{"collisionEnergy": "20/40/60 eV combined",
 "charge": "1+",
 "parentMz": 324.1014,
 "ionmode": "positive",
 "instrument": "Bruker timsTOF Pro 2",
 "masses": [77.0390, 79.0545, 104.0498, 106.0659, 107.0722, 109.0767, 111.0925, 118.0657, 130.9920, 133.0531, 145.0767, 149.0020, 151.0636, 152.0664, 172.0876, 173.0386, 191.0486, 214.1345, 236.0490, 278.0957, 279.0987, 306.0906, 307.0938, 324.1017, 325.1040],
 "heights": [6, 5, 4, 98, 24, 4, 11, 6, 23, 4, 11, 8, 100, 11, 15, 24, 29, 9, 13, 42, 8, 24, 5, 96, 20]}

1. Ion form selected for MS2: [M+H]+
2. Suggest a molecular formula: C14H17N3O4S
3. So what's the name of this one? 2-{3-[1-(propan-2-yl)-1H-imidazole-4-sulfonamido]phenyl}acetic acid
4. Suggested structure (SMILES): CC(C)n1cnc(S(=O)(=O)Nc2cccc(CC(=O)O)c2)c1
